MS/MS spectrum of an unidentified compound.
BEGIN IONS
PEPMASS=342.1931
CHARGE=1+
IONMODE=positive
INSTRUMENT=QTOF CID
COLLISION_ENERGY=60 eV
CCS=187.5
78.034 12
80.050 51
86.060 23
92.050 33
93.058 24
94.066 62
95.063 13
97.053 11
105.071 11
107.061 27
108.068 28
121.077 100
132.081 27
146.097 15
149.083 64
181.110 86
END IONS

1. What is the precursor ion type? [M+H]+
2. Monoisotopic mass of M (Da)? 341.1852
3. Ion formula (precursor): C18H24N5O2+
4. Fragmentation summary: 181.110 C8H13N4O+, 149.083 C7H9N4+, 121.077 C7H9N2+, 94.066 C6H8N+, 80.050 C5H6N+
5. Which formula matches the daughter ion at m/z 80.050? C5H6N+
6. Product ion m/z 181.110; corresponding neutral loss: C10H11NO
7. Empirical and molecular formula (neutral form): C18H23N5O2
8. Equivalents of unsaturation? 10
9. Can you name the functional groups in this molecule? amide, methoxy, tertiary amine, benzene ring, pyrrolidine
10. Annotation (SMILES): COC1CN(CC(=O)N2CCc3ccccc3C2)CC1c1c[nH]nn1
